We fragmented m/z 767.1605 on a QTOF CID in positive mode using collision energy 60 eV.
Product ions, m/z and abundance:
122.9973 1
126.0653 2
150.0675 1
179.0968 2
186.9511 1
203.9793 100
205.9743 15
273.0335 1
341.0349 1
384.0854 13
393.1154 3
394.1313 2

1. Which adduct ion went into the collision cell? [2M+H]+
2. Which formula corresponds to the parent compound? C16H18FN3O3S2
3. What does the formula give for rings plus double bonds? 9
4. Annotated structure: Cc1cc(S(N)(=O)=O)sc1C(=O)N1CCN(c2ccccc2F)CC1
